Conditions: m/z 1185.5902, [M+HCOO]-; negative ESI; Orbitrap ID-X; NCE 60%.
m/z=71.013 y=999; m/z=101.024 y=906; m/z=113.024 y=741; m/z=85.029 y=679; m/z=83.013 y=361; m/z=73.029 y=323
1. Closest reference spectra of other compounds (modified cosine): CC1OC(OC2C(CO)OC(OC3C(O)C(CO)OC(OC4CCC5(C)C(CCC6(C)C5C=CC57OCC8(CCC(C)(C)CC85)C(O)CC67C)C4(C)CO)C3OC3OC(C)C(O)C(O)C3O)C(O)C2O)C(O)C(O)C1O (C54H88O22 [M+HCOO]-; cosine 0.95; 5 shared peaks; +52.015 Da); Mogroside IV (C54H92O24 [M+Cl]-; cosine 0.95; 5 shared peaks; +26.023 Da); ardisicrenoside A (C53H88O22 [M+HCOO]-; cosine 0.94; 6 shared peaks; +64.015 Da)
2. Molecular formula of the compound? C54H92O25
3. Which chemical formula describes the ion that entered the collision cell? C55H93O27-
4. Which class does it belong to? Lipids and lipid-like molecules > Prenol lipids
5. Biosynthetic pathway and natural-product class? Terpenoids; Triterpenoids
6. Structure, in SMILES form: CC(COC1OC(CO)C(O)C(O)C1O)C1CCC2(CCC3(C)C(CCC4C5(C)CCC(OC6OC(CO)C(O)C(O)C6OC6OC(CO)C(O)C(O)C6O)C(C)(COC6OC(CO)C(O)C(O)C6O)C5CCC43C)C2O)CO1
7. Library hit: Hosenkoside K
8. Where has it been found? Impatiens balsamina
